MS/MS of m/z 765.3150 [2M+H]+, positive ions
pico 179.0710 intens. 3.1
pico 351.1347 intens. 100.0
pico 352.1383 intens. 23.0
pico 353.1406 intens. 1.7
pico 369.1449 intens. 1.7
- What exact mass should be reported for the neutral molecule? 382.1529
- Chemical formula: C21H22N2O5
- Annotate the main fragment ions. 351.1347 C20H19N2O4+; 179.0710 C10H11O3+
- Suggested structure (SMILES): COC(=O)c1cc(CNC(=O)c2cccc(N3CCCC3=O)c2)ccc1OC
- MS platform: Bruker timsTOF Pro 2
- Collision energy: 40 eV
- CCS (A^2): 257.3
